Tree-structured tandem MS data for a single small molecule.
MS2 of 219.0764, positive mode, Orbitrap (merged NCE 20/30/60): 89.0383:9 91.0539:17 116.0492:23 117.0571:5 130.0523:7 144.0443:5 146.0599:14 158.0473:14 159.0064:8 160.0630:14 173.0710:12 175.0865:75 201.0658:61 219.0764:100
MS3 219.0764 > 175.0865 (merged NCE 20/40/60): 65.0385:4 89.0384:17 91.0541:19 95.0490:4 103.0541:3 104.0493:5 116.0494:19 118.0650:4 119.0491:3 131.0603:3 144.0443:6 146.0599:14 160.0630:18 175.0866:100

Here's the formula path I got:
C11H11N2O3+ -(CO2)-> C10H11N2O+
{"adduct": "[M+H]+", "formula": "C11H10N2O3", "smiles": "Cn1nc(CC(=O)O)c2ccccc2c1=O"}
